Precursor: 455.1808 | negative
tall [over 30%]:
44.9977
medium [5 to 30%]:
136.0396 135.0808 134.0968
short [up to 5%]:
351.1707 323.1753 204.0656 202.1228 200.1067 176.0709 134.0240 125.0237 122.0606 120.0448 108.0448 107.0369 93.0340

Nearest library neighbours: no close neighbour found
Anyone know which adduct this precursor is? [M+HCOO]-
Formula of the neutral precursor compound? C23H26N2O5
For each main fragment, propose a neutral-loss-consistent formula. 204.0656 C11H10NO3-, 202.1228 C13H16NO-, 136.0396 C7H6NO2-, 135.0808 C9H11O-, 134.0968 C9H12N-, 120.0448 C7H6NO-, 108.0448 C6H6NO-, 44.9977 CHO2-
Name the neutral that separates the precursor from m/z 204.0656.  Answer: C13H17NO4
Tentative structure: CC(C)c1ccc(OCC(=O)NCC2CC(=O)N(c3ccc4c(c3)OCO4)C2)cc1
Instrument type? Orbitrap ID-X
Collision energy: 60% (normalized)
